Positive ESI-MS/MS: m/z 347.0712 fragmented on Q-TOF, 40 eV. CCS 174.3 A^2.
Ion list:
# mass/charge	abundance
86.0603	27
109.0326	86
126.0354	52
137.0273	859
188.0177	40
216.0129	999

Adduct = [M+H]+
Formula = C13H15FN2O6S
Fragments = 216.0129 C8H7FNO3S+; 188.0177 C7H7FNO2S+
Smiles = O=C(c1ccc(F)c(NS(C)(=O)=O)c1)N1CCOCC1C(=O)O
